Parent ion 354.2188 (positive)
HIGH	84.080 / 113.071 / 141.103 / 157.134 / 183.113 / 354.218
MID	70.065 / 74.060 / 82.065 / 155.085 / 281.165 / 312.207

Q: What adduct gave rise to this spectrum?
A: [M+H]+
Q: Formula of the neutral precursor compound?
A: C21H27N3O2
Q: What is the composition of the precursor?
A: C21H28N3O2+
Q: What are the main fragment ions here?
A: 183.113 C9H15N2O2+; 157.134 C8H17N2O+; 141.103 C7H13N2O+; 113.071 C5H9N2O+; 84.080 C5H10N+
Q: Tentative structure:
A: CC(=O)N(C)C1CCN(C(=O)NCCc2cccc3ccccc23)CC1
Q: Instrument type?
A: Bruker timsTOF Pro 2
Q: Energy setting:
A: 20/40/60 eV combined
Q: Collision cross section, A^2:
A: 179.9
